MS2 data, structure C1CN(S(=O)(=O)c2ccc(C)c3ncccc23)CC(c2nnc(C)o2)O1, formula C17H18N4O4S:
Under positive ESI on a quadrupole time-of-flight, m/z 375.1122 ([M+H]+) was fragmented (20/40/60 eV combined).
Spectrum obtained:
115.0548 11
116.0520 5
141.0579 9
142.0658 100
375.1124 83
Ion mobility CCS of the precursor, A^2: 176.3
